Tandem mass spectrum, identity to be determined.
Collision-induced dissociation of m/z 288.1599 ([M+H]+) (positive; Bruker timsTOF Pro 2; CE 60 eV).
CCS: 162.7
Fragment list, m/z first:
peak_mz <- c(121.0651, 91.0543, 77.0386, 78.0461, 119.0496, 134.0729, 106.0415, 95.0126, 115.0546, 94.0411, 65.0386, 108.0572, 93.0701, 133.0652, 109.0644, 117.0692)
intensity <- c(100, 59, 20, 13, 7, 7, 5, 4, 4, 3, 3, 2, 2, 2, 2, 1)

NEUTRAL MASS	287.1521
PRECURSOR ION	C17H22NO3+
FRAGMENTS	134.0729 C9H10O+; 121.0651 C8H9O+; 119.0496 C8H7O+; 106.0415 C7H6O+; 95.0126 C5H3O2+; 91.0543 C7H7+; 78.0461 C6H6+; 77.0386 C6H5+
DIAGNOSTIC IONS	121.0651 = methoxybenzyl, 91.0543 = benzyl/tropylium, 77.0386 = phenyl
FORMULA	C17H21NO3
RDBE	8
SMILES	CCN(C(=O)c1ccoc1)C(C)Cc1ccc(OC)cc1
